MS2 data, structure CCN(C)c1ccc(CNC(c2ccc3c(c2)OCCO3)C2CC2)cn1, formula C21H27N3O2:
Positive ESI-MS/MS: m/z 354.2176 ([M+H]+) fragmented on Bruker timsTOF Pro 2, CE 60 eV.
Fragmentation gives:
mz|Relative
80.0499|10
82.0654|18
92.0504|42
93.0573|23
94.0535|10
94.0659|22
107.0609|24
107.0740|10
108.0689|10
109.0765|58
115.0552|16
121.0770|72
122.0974|17
123.0924|56
135.0931|18
136.0910|64
137.1081|20
151.1240|100
164.1194|29
189.0913|9
